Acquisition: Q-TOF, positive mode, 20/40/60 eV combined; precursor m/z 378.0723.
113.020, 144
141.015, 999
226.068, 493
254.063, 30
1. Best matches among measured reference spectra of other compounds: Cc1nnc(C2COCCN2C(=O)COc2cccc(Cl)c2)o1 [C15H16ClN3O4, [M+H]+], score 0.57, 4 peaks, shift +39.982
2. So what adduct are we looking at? [M+H]+
3. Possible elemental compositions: C10H18F6NO3PS (+0.3 ppm), C17H13F2N3O3S (+1.2 ppm), C14H20ClF4NS2 (-3.1 ppm), C11H18ClF2N3O5S (+7.0 ppm); 155 CHNOPSFCl formulas within 10 ppm
4. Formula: C17H13F2N3O3S
5. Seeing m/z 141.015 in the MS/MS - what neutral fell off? C10H11N3O2S
6. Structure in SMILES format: O=C(c1cccc(F)c1F)N1CCOCC1c1nc(-c2cccs2)no1
7. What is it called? 4-(2,3-difluorobenzoyl)-3-[3-(thiophen-2-yl)-1,2,4-oxadiazol-5-yl]morpholine
